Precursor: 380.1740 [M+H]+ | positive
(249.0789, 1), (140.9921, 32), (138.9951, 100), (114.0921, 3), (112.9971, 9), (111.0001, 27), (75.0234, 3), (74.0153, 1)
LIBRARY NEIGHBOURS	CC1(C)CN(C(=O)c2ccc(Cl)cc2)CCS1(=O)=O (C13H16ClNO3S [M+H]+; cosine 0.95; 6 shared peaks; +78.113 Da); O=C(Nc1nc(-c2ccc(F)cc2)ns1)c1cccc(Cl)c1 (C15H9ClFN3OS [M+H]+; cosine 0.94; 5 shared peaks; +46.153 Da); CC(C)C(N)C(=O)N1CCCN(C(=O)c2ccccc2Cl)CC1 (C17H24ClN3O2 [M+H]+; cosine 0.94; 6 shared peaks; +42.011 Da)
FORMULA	C19H26ClN3O3
SMILES	N1(CCNC(=O)C2CCN(C(=O)c3ccccc3Cl)CC2)CCOCC1
INSTRUMENT	Bruker timsTOF Pro 2
COLLISION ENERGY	60 eV
CCS	180.3
